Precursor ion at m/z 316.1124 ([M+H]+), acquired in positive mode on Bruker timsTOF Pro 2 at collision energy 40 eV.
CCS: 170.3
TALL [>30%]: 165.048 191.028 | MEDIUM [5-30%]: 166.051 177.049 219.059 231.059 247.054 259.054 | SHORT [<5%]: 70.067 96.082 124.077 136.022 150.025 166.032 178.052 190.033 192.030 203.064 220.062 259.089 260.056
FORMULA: C16H17N3O2S
GROUPS: lactam; benzene ring; thiazole
SMILES: Cn1c(=NC(=O)C2CC(=O)N(C3CC3)C2)sc2ccccc21
NAME: 1-cyclopropyl-N-(3-methyl-2,3-dihydro-1,3-benzothiazol-2-ylidene)-5-oxopyrrolidine-3-carboxamide
